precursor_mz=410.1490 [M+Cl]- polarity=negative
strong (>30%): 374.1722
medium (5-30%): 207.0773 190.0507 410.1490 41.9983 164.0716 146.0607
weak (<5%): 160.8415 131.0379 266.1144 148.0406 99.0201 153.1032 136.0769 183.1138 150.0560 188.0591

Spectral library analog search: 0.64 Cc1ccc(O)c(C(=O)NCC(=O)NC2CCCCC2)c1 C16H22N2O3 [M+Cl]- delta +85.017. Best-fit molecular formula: C19H25N3O5. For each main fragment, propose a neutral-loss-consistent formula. 374.1722 C19H24N3O5-; 207.0773 C10H11N2O3-; 190.0507 C10H8NO3-; 164.0716 C9H10NO2-; 146.0607 C9H8NO-; 41.9983 CNO-. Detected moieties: amide; lactam; methoxy; benzene ring. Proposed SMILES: COc1cccc(C(=O)NCC(=O)NC2CCC(=O)NC2C2CCCO2)c1. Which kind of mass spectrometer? Orbitrap ID-X, MSn scans merged into one pseudo-MS2. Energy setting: merged NCE 20/30/40/60.
